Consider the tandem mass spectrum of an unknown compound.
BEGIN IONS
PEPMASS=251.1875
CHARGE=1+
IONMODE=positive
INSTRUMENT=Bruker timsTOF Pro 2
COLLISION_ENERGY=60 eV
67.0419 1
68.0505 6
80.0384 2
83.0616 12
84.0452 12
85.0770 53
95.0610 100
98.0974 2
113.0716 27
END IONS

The [M+H]+ assignment implies a neutral mass of 251.1875 - 1.0073 = 250.1802 Da.
5 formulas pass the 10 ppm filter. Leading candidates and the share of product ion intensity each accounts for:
C10H23FN4O2 -1.1 ppm, 73%
C11H27N2O2P -3.2 ppm, 27%
C13H22N4O +3.4 ppm, 100%
C12H27ClN2O -3.9 ppm, 0%
C12H26O5 +8.8 ppm, 0%
The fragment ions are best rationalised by C13H22N4O (delta +3.4 ppm, RDBE 5).
Working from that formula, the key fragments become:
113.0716 C5H9N2O+, loss of C8H14N2
95.0610 C5H7N2+, loss of C8H16N2O
85.0770 C4H9N2+, loss of C9H14N2O
84.0452 C4H6NO+, loss of C9H17N3
83.0616 C4H7N2+, loss of C9H16N2O
68.0505 C4H6N+, loss of C9H17N3O
Answer: C13H22N4O, c1cc(CN2CCNC(=O)C2CC(C)C)n(C)n1
Stereochemistry: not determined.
